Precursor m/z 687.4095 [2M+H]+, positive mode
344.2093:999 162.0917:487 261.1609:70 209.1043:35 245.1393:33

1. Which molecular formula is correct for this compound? C18H25N5O2
2. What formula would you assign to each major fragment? 344.2093 C18H26N5O2+; 261.1609 C15H21N2O2+; 209.1043 C9H13N4O2+; 162.0917 C10H12NO+
3. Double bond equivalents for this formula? 9
4. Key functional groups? amide, methoxy, pyrrolidine
5. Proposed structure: COC1CC(c2nncn2C)N(C(=O)c2cccn2C2CCCC2)C1
6. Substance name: 3-[(2S,4R)-1-(1-cyclopentyl-1H-pyrrole-2-carbonyl)-4-methoxypyrrolidin-2-yl]-4-methyl-4H-1,2,4-triazole
7. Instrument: Bruker timsTOF Pro 2
8. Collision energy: 40 eV
9. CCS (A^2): 257.6
